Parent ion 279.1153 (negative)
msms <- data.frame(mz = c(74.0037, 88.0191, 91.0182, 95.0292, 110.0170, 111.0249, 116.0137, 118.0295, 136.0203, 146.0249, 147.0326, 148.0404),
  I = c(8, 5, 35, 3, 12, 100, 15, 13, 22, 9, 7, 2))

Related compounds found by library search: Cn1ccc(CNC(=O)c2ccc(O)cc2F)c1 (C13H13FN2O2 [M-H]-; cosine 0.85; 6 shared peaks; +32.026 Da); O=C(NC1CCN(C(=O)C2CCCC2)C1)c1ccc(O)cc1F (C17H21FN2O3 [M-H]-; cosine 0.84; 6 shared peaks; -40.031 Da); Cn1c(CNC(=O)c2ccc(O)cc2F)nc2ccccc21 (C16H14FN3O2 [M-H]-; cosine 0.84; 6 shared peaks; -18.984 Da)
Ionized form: [M-H]-
Empirical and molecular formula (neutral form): C14H17FN2O3
What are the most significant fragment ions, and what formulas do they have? 136.0203 C7H3FNO-, 111.0249 C6H4FO-, 91.0182 C6H3O-
Annotation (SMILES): NC(=O)CN(C(=O)c1c(O)cccc1F)C1CCCC1
Which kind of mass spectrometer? Bruker timsTOF Pro 2
Energy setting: 60 eV
CCS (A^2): 160.4
